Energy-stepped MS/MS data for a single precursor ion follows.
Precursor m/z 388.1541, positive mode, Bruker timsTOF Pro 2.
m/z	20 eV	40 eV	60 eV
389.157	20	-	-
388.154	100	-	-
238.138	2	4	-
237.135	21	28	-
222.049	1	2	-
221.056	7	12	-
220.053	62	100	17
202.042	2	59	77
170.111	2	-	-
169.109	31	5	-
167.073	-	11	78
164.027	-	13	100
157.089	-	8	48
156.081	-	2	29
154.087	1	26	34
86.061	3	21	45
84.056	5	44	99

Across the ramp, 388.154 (C19H23ClN5O2+) is the base peak at the low end and 164.027 (C9H7ClN+) at the high end.
Ionization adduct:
[M+H]+
Which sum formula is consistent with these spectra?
C19H22ClN5O2
Give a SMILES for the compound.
Cn1ncnc1C1COCCN1C(=O)CCCn1ccc2cc(Cl)ccc21
